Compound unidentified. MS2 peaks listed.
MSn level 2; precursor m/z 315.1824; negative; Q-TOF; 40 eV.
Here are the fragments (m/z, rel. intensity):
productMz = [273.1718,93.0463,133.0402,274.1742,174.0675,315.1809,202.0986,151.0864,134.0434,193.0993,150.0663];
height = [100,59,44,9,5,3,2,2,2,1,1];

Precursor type [M-H]-; M(neutral) = 315.1824 + 1.0073 = 316.1897 Da.
Accurate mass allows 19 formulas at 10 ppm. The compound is C17H24N4O2 (-0.8 ppm, 8 rings plus double bonds).
Can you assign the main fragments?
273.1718 C15H21N4O-, loss of ketene (C2H2O)
174.0675 C9H8N3O-, loss of C8H15NO
133.0402 C7H5N2O-, loss of C10H18N2O
93.0463 C5H5N2-, loss of C12H18N2O2
Pretty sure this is CC(=O)N1CCCC1C1CCCN1CC(=O)Nc1cccnc1 - formula checks out as C17H24N4O2.
